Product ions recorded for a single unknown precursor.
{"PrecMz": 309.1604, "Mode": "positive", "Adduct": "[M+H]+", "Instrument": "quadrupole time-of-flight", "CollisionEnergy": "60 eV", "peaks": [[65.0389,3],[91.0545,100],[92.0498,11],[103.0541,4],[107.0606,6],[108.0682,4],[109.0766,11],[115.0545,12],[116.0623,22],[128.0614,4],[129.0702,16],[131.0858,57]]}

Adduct [M+H]+ -> M = 309.1604 - 1.0073 = 308.1531 Da
26 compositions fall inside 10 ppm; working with C19H20N2O2 (+2.1 ppm; RDBE 11).
Fragment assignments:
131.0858 C10H11+, loss of C9H10N2O2
129.0702 C10H9+, loss of C9H12N2O2
128.0614 C10H8+, loss of C9H13N2O2
116.0623 C9H8+, loss of C10H13N2O2
115.0545 C9H7+, loss of C10H14N2O2
109.0766 C6H9N2+, loss of C13H12O2
107.0606 C6H7N2+, loss of C13H14O2
92.0498 C6H6N+, loss of C13H15NO2
91.0545 C7H7+, loss of C12H14N2O2; benzyl/tropylium
Parts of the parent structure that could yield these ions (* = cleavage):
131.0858 *C1CCCc2ccccc21
129.0702 *C1CCCc2ccccc21
116.0623 *CCCc1ccccc1*
115.0545 *CCCc1ccccc1*
This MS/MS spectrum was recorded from CC(=O)Nc1ccc(NC(=O)C2CCCc3ccccc32)cc1, which has the formula C19H20N2O2.
